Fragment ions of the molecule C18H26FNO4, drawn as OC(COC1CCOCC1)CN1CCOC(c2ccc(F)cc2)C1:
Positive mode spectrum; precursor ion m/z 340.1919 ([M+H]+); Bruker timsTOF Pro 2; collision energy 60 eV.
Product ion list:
strong (>30%): 103.055 [C8H7+] 109.046 [C7H6F+] 123.061 [C8H8F+] 135.048 [C8H6FN+] 148.056 [C9H7FN+] 150.072 [C9H9FN+]
medium (5-30%): 136.057 [C8H7FN+] 137.064 [C8H8FN+]
